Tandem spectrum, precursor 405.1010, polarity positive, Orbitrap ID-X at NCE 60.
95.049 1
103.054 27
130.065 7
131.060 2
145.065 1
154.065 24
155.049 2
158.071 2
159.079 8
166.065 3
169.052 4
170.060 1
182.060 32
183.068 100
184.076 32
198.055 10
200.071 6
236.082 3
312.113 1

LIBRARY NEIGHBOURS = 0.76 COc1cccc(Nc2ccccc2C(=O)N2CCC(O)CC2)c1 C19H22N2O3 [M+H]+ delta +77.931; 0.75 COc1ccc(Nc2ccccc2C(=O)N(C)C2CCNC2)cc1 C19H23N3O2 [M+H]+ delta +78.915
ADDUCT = [M+H]+
NEUTRAL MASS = 404.0943
FORMULA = C21H16N4O3S
GROUPS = lactam; sulfonamide; benzene ring; pyrazole
SMILES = CN1C(=O)c2cccc3c(S(=O)(=O)Nc4cc(-c5ccccc5)[nH]n4)ccc1c23
